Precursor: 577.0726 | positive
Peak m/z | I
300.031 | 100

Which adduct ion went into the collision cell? [2M+Na]+
Neutral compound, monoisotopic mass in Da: 277.0409
Which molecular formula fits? C13H11NO4S
Instrument: Bruker timsTOF Pro 2
Which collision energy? 20 eV
CCS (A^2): 212.6
